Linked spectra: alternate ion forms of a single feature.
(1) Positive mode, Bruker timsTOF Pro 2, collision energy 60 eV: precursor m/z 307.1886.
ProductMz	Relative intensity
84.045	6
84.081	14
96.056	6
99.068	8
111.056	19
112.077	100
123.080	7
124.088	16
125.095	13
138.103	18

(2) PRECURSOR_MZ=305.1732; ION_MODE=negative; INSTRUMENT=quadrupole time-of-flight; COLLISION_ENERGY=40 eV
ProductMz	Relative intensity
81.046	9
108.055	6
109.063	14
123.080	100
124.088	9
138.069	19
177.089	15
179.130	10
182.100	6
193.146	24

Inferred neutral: 306.1813 from 307.1886 as [M+H]+; 306.1805 from 305.1732 as [M-H]-
formula: C14H22N6O2
fragments: from the [M-H]- precursor, 193.146 C10H17N4-; 179.130 C9H15N4-; 177.089 C7H9N6-; 138.069 C6H8N3O-; 81.046 C4H5N2-
smiles: Cc1nnc(C2CN(Cc3n[nH]c(C(C)C)n3)CC(C)O2)o1
name: (2R,6R)-2-methyl-6-(5-methyl-1,3,4-oxadiazol-2-yl)-4-{[5-(propan-2-yl)-1H-1,2,4-triazol-3-yl]methyl}morpholine
